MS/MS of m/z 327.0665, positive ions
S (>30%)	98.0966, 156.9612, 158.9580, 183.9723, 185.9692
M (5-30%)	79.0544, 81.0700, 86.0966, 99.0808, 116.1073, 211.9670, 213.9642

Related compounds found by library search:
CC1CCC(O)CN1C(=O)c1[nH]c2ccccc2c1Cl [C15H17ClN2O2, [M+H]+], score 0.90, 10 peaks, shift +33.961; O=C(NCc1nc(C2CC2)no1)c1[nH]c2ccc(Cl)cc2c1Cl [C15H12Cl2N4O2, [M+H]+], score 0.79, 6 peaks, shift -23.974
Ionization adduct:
[M+H]+
Uncharged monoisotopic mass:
326.0589
Formula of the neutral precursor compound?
C15H16Cl2N2O2
Interpreted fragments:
211.9670 C9H4Cl2NO+, 183.9723 C8H4Cl2N+, 98.0966 C6H12N+, 81.0700 C6H9+, 79.0544 C6H7+
Structure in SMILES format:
CC1(C)OCCC1NC(=O)c1[nH]c2ccc(Cl)cc2c1Cl
Which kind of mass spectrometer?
Bruker timsTOF Pro 2
Collision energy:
60 eV
Collision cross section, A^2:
173.6
